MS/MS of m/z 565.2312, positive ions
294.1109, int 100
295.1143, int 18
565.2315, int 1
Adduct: [2M+Na]+
Formula: C16H17NO3
Rdbe: 9
Instrument: Bruker timsTOF Pro 2
Collision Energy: 20 eV
Ccs: 246.1
